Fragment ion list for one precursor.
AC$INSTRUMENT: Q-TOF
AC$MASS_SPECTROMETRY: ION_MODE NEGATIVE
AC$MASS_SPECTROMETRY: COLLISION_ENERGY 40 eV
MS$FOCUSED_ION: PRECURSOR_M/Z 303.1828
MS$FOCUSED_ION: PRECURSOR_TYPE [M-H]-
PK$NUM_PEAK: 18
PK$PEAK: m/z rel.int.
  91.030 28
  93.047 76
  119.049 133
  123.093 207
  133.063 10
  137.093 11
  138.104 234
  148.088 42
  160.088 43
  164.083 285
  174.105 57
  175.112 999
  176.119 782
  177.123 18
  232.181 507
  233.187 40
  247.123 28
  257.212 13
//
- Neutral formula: C16H24N4O2
- SMILES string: c1(C)cnoc1C(=O)Nc1cc(C(C)(C)C)nn1C(C)(C)C
